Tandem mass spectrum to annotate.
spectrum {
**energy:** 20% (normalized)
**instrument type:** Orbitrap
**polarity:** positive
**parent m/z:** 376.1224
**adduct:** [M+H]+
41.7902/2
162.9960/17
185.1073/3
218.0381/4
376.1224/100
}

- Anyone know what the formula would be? C20H17N5OS
- Assigned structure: n1(C2CN(C(=O)c3ccc4nsnc4c3)C2)c(C2CC2)nc2ccccc21
